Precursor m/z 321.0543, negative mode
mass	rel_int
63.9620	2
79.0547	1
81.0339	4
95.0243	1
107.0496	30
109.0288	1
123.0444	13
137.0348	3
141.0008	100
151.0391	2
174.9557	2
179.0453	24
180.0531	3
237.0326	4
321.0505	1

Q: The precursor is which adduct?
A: [M-H]-
Q: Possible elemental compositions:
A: C12H16FO7P (-0.6 ppm), C14H14N2O5S (-2.4 ppm), C9H13Cl2FN8 (-2.6 ppm), C15H15O6P (+3.0 ppm), C22H10O3 (-4.4 ppm); 46 CHNOPSFCl formulas within 5 ppm
Q: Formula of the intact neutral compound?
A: C14H14N2O5S
Q: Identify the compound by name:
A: N'-[1-(4-hydroxy-6-methyl-2-oxo-2H-pyran-3-yl)ethylidene]benzenesulfonohydrazide
Q: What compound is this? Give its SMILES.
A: CC(=NNS(=O)(=O)c1ccccc1)c1c(O)cc(C)oc1=O
Q: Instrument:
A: Orbitrap ID-X
Q: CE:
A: 30% (normalized)
